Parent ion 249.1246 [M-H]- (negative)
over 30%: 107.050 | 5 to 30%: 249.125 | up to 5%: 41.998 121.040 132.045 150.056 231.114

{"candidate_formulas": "C13H18N2O3 (+0.5 ppm), C11H20F2N2S (+1.4 ppm), C8H19ClN6O (+4.0 ppm), C10H19FN2O4 (-4.0 ppm), C7H19N6O2P (+4.7 ppm)", "formula": "C13H18N2O3", "fragments": "231.114 C13H15N2O2-; 107.050 C7H7O-", "smiles": "Cc1cc(C(=O)NCCCCC(N)=O)ccc1O", "instrument": "Orbitrap ID-X", "collision_energy": "NCE 30%"}
